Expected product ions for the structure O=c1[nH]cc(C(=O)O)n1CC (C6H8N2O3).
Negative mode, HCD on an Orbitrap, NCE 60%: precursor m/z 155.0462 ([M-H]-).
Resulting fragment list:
strong (>30%): 41.9981 83.0245
medium (5-30%): 40.0188 68.0500
